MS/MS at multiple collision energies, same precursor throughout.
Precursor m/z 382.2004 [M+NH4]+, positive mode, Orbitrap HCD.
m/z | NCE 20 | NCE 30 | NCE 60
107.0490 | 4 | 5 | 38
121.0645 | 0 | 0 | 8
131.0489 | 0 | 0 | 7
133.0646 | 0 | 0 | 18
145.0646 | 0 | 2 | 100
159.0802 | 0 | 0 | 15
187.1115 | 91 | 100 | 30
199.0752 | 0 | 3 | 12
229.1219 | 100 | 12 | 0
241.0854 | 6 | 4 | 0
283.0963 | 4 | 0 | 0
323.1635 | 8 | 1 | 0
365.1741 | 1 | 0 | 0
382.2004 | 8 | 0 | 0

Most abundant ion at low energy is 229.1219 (C15H17O2+); at high energy it is 145.0646 (C10H9O+).
fragments: 229.1219 C15H17O2+; 199.0752 C13H11O2+; 187.1115 C13H15O+; 159.0802 C11H11O+; 145.0646 C10H9O+; 133.0646 C9H9O+; 107.0490 C7H7O+
formula: C23H24O4
class: Benzenoids > Benzene and substituted derivatives > Diphenylmethanes
smiles: c1cc(OC(C)=O)ccc1C(=C1CCCCC1)c1ccc(OC(C)=O)cc1
name: cyclofenil
